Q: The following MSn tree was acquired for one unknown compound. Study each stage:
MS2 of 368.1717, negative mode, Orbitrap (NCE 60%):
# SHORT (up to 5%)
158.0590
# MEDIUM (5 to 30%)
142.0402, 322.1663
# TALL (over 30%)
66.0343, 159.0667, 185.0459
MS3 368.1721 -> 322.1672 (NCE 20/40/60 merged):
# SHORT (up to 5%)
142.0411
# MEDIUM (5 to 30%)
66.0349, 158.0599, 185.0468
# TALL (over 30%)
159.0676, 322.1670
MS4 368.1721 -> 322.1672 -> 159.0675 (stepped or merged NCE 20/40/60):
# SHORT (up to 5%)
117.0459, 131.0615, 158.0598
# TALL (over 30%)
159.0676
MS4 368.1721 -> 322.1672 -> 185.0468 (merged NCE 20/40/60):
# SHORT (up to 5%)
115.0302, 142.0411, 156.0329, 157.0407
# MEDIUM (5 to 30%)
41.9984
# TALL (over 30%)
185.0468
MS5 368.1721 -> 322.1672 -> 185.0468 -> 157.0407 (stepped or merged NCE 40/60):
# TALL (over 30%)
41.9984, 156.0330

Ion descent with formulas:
C19H22N5O3- -(CH2O2)-> C18H20N5O- -(C10H13NO)-> C8H7N4-
C19H22N5O3- -(CH2O2)-> C18H20N5O- -(C9H15N)-> C9H5N4O- -(N2)-> C9H5N2O-
ADDUCT	[M+HCOO]-
FORMULA	C18H21N5O
SMILES	CC(C)CC(C(=O)Nc1cccc(-c2ncn[nH]2)c1)n1cccc1
